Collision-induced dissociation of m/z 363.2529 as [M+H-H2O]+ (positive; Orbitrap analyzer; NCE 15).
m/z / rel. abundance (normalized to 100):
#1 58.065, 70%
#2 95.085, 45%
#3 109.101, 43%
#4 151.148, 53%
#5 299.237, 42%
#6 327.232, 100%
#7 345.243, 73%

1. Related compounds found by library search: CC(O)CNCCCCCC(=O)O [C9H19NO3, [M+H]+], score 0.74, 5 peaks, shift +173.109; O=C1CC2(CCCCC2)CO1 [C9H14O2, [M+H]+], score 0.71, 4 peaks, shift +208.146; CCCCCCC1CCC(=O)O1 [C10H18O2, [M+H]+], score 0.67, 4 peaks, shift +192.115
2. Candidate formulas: C22H36O5 (-0.2 ppm), C17H37ClN4O3 (+2.0 ppm), C23H40S2 (-2.5 ppm), C13H30F2N10O (-2.7 ppm); 14 CHNOPSFCl formulas within 5 ppm
3. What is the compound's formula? C22H36O5
4. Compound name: Limaprost
5. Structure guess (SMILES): CCCCC(C)CC(O)C=CC1C(O)CC(=O)C1CCCCC=CC(=O)O
